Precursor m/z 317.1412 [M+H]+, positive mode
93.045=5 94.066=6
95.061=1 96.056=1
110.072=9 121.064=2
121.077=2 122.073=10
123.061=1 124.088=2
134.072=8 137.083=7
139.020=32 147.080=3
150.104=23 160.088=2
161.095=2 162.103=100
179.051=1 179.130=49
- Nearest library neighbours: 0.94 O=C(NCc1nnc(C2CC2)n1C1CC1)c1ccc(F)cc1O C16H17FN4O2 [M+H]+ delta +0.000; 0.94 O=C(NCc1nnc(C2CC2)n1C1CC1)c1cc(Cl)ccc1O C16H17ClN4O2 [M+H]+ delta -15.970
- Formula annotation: C16H17FN4O2
- Write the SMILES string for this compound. O=C(NCc1nnc(C2CC2)n1C1CC1)c1c(O)cccc1F
- Which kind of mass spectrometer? Bruker timsTOF Pro 2
- Collision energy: 40 eV
- Collision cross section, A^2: 174.1
